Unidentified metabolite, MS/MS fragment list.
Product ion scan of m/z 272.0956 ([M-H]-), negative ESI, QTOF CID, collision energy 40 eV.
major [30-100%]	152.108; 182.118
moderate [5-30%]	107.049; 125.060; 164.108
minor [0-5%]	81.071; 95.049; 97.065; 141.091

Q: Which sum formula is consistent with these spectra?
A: C12H19NO4S
Q: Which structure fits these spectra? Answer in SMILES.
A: C1(CCC(=O)NC2(C(=O)O)CCSC2)CCCO1
Q: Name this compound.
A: 3-[3-(oxolan-2-yl)propanamido]thiolane-3-carboxylic acid
